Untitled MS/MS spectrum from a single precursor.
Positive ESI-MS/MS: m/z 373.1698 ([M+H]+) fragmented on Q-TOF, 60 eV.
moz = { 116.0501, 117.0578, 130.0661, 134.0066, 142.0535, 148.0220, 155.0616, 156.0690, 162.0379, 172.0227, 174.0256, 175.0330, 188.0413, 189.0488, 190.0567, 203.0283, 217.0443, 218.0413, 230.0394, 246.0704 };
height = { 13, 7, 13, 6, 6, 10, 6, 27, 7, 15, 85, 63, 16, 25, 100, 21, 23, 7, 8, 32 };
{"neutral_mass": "372.1620", "precursor_ion": "C19H25N4O2S+", "fragments": "246.0704 C12H12N3OS+, 190.0567 C10H10N2S+, 175.0330 C9H7N2S+, 174.0256 C9H6N2S+, 156.0690 C10H8N2+", "formula": "C19H24N4O2S", "rdbe": "10", "groups": "amide, thioether, benzene ring, imidazole", "smiles": "C=C(CC)CN(CC(=O)NC)C(=O)c1cccc(-n2ccnc2SC)c1"}
